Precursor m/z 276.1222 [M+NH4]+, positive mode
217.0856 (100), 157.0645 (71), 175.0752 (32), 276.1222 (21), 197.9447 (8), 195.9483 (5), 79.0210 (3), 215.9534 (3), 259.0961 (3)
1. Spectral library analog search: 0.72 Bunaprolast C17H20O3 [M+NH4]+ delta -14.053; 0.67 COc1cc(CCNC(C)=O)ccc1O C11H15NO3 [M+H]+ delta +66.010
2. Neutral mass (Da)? 258.0892
3. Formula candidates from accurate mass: C7H18N2O6S (-0.7 ppm), C16H15FS (+2.0 ppm), C15H14O4 (-3.2 ppm), C6H13F3N6S (+3.6 ppm), C6H16FN4O4P (-3.7 ppm); 13 CHNOPSFCl formulas within 5 ppm
4. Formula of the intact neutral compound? C15H14O4
5. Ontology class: Naphthalenes
6. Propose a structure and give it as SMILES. CC(=O)Oc1cc(C)c(OC(C)=O)c2ccccc12
7. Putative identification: Acetomenaphthone
8. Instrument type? Orbitrap ID-X
9. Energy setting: 15% (normalized)
